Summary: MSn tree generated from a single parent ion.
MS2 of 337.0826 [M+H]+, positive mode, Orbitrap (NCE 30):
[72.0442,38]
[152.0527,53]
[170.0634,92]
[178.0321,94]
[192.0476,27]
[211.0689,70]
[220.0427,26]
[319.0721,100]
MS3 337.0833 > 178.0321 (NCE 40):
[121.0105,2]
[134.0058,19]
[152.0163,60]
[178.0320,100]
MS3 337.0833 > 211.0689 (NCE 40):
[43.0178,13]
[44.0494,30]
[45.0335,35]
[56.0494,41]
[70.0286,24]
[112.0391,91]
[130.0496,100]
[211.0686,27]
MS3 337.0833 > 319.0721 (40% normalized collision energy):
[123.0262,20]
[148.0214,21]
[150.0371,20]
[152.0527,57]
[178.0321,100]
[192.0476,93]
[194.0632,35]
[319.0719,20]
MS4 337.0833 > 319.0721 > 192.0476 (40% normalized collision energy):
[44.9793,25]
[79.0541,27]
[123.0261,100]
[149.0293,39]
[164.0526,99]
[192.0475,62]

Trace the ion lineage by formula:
C13H16F3N2O3S+ -(C4H8F3NO2)-> C9H8NOS+
C13H16F3N2O3S+ -(C6H6OS)-> C7H10F3N2O2+
C13H16F3N2O3S+ -(H2O)-> C13H14F3N2O2S+ -(C3H4F3NO)-> C10H10NOS+
Write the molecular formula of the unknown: C13H15F3N2O3S
Proposed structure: O=C(CC(=O)N1CCOC(c2cccs2)C1)NCC(F)(F)F
Name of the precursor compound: 3-oxo-3-[2-(thiophen-2-yl)morpholin-4-yl]-N-(2,2,2-trifluoroethyl)propanamide
